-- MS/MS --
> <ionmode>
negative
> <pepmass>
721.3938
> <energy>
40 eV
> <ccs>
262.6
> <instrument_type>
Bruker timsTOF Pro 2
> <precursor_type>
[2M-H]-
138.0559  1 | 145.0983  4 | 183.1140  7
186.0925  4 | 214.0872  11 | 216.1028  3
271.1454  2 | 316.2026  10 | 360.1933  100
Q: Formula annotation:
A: C19H27N3O4
Q: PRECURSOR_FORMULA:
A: C38H53N6O8-
Q: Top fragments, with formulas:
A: 360.1933 C19H26N3O4-, 316.2026 C18H26N3O2-, 214.0872 C13H12NO2-, 183.1140 C9H15N2O2-, 145.0983 C6H13N2O2-
Q: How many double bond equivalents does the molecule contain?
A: 8
Q: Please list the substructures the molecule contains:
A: carboxylic acid, amide, lactam, tertiary amine, benzene ring
Q: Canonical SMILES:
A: c1cc(C)ccc1CN1CC(C(=O)N(CCN(C)C)CC(=O)O)CC1=O
